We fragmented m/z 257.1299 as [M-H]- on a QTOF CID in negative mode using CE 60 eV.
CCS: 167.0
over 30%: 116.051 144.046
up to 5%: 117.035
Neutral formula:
C15H18N2O2
Structural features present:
amide, benzene ring, pyridine
Which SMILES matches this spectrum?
c12ccccc1c(=O)[nH]c(C(=O)NCC(C)(C)C)c2
